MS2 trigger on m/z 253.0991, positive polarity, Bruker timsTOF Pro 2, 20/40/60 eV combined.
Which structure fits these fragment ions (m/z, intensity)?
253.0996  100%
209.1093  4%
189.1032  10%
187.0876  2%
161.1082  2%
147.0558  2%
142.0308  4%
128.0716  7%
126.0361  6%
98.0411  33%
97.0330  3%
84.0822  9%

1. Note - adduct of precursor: [M+H]+
2. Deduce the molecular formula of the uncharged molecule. C12H13FN2O3
3. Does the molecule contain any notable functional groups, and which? carboxylic acid; amide; pyridine; piperidine; aryl fluoride
4. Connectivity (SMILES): O=C(O)C1CCCCN1C(=O)c1ccncc1F
